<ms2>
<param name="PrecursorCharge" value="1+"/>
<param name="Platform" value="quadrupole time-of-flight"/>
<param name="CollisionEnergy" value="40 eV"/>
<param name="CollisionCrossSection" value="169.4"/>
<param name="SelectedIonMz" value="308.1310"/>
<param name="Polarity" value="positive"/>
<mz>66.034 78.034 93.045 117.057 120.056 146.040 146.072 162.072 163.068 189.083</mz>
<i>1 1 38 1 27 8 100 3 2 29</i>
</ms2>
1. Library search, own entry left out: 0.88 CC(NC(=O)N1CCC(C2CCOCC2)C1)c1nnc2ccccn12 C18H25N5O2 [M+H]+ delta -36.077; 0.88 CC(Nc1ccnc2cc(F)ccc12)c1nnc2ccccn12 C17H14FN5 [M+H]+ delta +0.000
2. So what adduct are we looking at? [M+H]+
3. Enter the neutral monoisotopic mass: 307.1233
4. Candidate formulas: C14H23F2NS2 (-0.9 ppm), C17H14FN5 (+1.3 ppm), C13H20ClF2N3O (-8.4 ppm); 32 CHNOPSFCl formulas within 10 ppm
5. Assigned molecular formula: C17H14FN5
6. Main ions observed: 189.083 C11H10FN2+; 146.072 C8H8N3+; 146.040 C9H5FN+; 120.056 C6H6N3+
7. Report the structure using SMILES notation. c1cc2ccc(F)cc2nc1NC(C)c1nnc2ccccn12
